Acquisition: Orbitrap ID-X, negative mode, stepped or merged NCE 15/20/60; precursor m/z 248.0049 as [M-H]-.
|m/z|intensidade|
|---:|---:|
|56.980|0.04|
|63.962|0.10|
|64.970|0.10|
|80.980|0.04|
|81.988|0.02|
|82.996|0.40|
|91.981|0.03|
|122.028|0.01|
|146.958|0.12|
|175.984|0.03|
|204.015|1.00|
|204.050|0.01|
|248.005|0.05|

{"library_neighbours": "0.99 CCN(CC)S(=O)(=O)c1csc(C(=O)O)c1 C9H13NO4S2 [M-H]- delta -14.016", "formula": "C8H11NO4S2", "smiles": "c1sc(C(=O)O)cc1S(=O)(=O)N(C)CC"}
